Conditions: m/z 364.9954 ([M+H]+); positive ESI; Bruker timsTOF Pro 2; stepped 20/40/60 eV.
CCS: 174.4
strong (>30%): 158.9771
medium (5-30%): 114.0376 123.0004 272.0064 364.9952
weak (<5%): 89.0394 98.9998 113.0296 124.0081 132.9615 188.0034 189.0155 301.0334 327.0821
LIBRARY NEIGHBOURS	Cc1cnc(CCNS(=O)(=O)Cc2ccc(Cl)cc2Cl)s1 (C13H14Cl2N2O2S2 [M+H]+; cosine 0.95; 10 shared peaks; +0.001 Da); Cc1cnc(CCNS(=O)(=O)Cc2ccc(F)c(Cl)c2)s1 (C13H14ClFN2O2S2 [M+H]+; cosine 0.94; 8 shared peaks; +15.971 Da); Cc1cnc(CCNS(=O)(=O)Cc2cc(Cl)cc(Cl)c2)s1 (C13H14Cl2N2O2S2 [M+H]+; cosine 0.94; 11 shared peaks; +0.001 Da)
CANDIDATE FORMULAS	C13H14Cl2N2O2S2 (+2.1 ppm), C18H11Cl2FOS (-2.9 ppm), C9H10Cl2F3N4O2P (+2.9 ppm), C12H3ClF2N8S (+6.4 ppm), C14H8F4O3S2 (+8.3 ppm); 165 CHNOPSFCl formulas within 10 ppm
FORMULA	C13H14Cl2N2O2S2
GROUPS	sulfonamide, benzene ring, thiazole, aryl chloride
NAME	1-(2,6-dichlorophenyl)-N-[2-(5-methyl-1,3-thiazol-2-yl)ethyl]methanesulfonamide
SMILES	c1(C)cnc(CCNS(=O)(=O)Cc2c(Cl)cccc2Cl)s1
